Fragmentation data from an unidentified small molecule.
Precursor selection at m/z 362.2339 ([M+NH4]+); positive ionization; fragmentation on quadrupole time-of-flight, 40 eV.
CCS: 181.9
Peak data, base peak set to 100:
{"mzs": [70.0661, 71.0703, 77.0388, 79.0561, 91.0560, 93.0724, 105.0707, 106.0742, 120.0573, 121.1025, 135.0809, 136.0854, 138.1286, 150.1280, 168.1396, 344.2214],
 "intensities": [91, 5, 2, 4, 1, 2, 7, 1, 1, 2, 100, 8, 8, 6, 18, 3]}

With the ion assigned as [M+NH4]+, the free molecule has mass 362.2339 - 18.0338 = 344.2001.
Taking C19H25FN4O from the 34 candidates at 10 ppm (-3.4 ppm error, RDBE 9).
Taking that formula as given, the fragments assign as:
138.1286 C9H16N+, loss of C10H13FN4O
135.0809 C9H11O+, loss of C10H18FN5
70.0661 C4H8N+, loss of C15H21FN4O
Thus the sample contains 1-{3-[(3,5-dimethyl-1H-1,2,4-triazol-1-yl)methyl]piperidin-1-yl}-3-(4-fluorophenyl)propan-1-one (C19H25FN4O), drawn as Cc1nc(C)n(CC2CCCN(C(=O)CCc3ccc(F)cc3)C2)n1.
